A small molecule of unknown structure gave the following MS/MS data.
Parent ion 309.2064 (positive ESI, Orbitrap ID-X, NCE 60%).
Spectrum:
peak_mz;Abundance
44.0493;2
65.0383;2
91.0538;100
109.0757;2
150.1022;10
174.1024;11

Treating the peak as [M+H]+ leaves a neutral of 309.2064 - 1.0073 = 308.1991 Da.
Only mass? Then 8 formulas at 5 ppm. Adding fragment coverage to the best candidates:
C18H28O4 +1.2 ppm, 80%
C9H22F2N10 -1.9 ppm, 14%
C19H24N4 -3.2 ppm, 100%
m/z 174.1024 fits C19H24N4 (as C10H12N3+) and rules out C18H28O4.
Best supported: C19H24N4, mass error -3.2 ppm, RDBE 10.
Main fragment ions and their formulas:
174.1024 C10H12N3+, loss of C9H13N
150.1022 C8H12N3+, loss of C11H13N
91.0538 C7H7+, loss of C12H18N4; benzyl/tropylium
Possible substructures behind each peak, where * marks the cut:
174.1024 *C1CN(c2nc(C)cc(C)n2)CC1*
150.1022 *CN(C*)c1nc(C)cc(C)n1
91.0538 *Cc1ccccc1
The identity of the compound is Cc1cc(C)nc(N2CC3CN(Cc4ccccc4)CC3C2)n1, formula C19H24N4.
